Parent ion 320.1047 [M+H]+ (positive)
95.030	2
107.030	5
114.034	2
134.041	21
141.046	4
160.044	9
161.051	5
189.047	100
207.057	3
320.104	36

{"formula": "C15H14FN3O4", "precursor_ion": "C15H15FN3O4+", "smiles": "O=C(c1ccn(-c2ccc(F)cc2)n1)N1CCC(O)(C(=O)O)C1", "instrument": "Bruker timsTOF Pro 2", "collision_energy": "stepped 20/40/60 eV", "ccs": "173.4"}
